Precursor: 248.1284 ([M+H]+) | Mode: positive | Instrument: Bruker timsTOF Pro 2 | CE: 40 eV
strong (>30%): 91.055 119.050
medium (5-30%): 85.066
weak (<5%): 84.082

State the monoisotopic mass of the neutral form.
247.1208
Which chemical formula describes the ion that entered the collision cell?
C14H18NO3+
Which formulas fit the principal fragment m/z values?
119.050 C8H7O+, 91.055 C7H7+, 85.066 C5H9O+
Can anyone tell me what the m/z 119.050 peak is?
C8H7O+
Mass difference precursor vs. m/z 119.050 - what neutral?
C6H11NO2
Class-specific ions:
91.055 = benzyl/tropylium
What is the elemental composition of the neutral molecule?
C14H17NO3
IHD?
7
Which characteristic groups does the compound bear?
amide; benzene ring
Connectivity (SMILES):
O=C(NCC1CCCO1)C1Cc2ccccc2O1
